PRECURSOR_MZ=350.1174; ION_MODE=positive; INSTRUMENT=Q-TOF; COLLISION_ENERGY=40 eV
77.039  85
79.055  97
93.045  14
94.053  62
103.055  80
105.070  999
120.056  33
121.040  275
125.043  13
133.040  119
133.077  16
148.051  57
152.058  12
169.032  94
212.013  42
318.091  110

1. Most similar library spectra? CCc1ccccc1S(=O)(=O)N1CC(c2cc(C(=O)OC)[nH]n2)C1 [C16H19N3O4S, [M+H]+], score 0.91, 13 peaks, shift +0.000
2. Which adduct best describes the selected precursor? [M+H]+
3. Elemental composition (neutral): C16H19N3O4S
4. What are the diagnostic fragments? 77.039 = phenyl
5. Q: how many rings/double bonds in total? 9
6. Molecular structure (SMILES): c1(C(=O)OC)cc(C2CN(S(=O)(=O)c3ccc(C)cc3C)C2)n[nH]1
